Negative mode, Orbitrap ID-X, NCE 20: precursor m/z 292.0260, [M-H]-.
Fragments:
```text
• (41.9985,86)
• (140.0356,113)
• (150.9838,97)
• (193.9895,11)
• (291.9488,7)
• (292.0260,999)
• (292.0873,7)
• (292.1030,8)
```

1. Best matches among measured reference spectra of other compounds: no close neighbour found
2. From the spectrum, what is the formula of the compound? C11H10F3NO3S
3. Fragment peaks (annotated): 150.9838 C5H2F3S-; 140.0356 C6H6NO3-; 41.9985 CNO-
4. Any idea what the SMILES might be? O=C(NCC1(C(=O)O)CC1)c1cscc1C(F)(F)F
